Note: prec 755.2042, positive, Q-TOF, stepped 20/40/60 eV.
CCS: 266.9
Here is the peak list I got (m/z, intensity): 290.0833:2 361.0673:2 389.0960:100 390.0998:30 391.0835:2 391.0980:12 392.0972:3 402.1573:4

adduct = [2M+Na]+
formula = C17H22N2O3S2
smiles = COc1cc(C)c(S(=O)(=O)NC2(c3nc(C)cs3)CCC2)cc1C
name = 4-methoxy-2,5-dimethyl-N-[1-(4-methyl-1,3-thiazol-2-yl)cyclobutyl]benzene-1-sulfonamide
